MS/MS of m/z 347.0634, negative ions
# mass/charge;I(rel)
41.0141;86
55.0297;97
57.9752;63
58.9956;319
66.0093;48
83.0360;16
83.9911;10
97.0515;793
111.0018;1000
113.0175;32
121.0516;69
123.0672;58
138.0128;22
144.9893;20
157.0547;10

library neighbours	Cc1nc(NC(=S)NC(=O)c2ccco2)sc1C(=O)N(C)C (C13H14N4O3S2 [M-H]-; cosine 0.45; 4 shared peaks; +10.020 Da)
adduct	[M+Cl]-
candidate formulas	C10H16N8S2 (+0.2 ppm), C11H22Cl2N4S (-0.7 ppm), C8H18FN6O2PS (+2.0 ppm), C9H20N4O4S2 (+4.5 ppm); 28 CHNOPSFCl formulas within 5 ppm
formula	C10H16N8S2
groups	nitrile; guanidine; thioether; thiazole
smiles	CN=C(NC#N)NCCSCc1csc(N=C(N)N)n1
name	Tiotidine
instrument	Orbitrap ID-X
collision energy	60% (normalized)
